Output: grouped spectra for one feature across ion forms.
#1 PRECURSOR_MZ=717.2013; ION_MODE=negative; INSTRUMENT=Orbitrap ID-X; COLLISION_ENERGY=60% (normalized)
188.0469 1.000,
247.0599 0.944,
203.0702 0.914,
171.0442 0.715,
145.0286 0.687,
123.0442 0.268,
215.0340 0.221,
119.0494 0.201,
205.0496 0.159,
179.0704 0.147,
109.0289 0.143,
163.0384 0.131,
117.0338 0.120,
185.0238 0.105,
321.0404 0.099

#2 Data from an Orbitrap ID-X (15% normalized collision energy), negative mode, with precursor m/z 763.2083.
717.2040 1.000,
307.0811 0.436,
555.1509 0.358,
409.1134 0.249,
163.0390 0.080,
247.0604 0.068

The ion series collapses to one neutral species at 718.2086 from 717.2013 as [M-H]-, 718.2101 from 763.2083 as [M+HCOO]-.
Formula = C34H38O17
Fragments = from the [M-H]- precursor, 247.0599 C13H11O5-; 203.0702 C12H11O3-; 188.0469 C11H8O3-; 171.0442 C11H7O2-; 145.0286 C9H5O2-
Class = Organic oxygen compounds > Organooxygen compounds
Smiles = COc1cc(-c2c(C)cc(OC3OC(CO)C(O)C(O)C3O)cc2OC2OC(CO)C(O)C(O)C2OC(=O)C=Cc2ccc(O)cc2)oc(=O)c1
Name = Aloenin B
Main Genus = Aloe
